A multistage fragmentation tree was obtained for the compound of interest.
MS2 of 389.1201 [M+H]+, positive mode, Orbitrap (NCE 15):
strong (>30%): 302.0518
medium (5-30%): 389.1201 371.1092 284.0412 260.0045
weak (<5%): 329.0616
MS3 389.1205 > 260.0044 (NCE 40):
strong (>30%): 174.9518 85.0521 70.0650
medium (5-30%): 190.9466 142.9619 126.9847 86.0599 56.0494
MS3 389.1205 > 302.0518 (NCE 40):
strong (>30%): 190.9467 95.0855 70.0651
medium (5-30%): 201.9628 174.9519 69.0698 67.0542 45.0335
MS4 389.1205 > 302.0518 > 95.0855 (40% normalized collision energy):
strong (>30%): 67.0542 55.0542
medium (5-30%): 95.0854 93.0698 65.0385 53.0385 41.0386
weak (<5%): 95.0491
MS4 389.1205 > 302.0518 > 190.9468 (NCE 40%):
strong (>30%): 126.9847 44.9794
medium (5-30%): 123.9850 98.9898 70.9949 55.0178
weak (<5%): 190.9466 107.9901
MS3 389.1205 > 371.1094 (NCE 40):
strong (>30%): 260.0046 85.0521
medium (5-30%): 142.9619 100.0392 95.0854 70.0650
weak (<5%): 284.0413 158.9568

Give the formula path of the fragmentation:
C16H25N2O5S2+ -(C7H15NO)-> C9H10NO4S2+
C16H25N2O5S2+ -(C4H9NO)-> C12H16NO4S2+ -(C5H5NO4S2)-> C7H11+
C16H25N2O5S2+ -(H2O)-> C16H23N2O4S2+
Formula	C16H24N2O5S2
Smiles	CC(O)CC1CCCN1C(=O)c1sccc1S(=O)(=O)N1CCOCC1
